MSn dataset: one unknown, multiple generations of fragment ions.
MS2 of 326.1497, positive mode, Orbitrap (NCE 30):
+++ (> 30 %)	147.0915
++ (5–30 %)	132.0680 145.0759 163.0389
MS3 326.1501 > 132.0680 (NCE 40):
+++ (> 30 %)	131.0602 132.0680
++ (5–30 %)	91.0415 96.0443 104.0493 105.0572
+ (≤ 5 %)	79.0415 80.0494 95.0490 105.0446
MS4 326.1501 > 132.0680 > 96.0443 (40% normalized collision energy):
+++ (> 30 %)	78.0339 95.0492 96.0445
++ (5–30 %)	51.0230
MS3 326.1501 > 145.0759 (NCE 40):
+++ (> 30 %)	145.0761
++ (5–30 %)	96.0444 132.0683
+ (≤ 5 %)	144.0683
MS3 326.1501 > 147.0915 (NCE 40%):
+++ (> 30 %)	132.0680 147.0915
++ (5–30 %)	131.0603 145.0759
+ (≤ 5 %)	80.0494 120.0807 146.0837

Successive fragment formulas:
C18H20N3O3+ -(C10H12NO3)-> C8H8N2+
C18H20N3O3+ -(C9H11NO3)-> C9H9N2+
C18H20N3O3+ -(C9H9NO3)-> C9H11N2+
{"adduct": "[M+H]+", "formula": "C18H19N3O3", "smiles": "C(=O)(NC(c1nccc(C)n1)C1CC1)c1ccc(CC(=O)O)cc1"}
